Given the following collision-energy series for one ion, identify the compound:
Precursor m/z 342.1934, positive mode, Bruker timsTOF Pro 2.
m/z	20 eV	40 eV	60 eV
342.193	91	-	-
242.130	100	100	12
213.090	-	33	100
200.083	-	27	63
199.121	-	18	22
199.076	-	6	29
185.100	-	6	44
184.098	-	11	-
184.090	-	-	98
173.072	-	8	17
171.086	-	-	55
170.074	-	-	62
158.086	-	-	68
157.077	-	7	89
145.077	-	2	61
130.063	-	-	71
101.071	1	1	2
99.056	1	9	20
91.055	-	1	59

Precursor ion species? [M+H]+. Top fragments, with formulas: 242.130 C14H16N3O+; 200.083 C11H10N3O+; 184.098 C12H12N2+; 170.074 C10H8N3+; 158.086 C10H10N2+; 157.077 C10H9N2+; 130.063 C4H8N3O2+; 99.056 C4H7N2O+. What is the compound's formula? C18H23N5O2. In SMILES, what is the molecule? CCCc1c(NC(=O)N2CCNC(=O)C2)cnn1-c1ccc(C)cc1.
